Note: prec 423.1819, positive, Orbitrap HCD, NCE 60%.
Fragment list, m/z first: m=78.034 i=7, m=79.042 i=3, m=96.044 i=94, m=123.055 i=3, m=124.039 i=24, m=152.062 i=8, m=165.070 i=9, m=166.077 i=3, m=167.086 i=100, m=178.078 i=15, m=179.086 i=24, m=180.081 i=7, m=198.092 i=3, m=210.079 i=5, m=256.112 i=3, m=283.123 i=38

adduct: [M+H]+
formula: C26H22N4O2
fragments: 283.123 C20H15N2+; 210.079 C13H10N2O+; 179.086 C14H11+; 178.078 C14H10+; 78.034 C5H4N+
smiles: O=C(NC(c1ccccc1)C(NC(=O)c1ccccn1)c1ccccc1)c1ccccn1
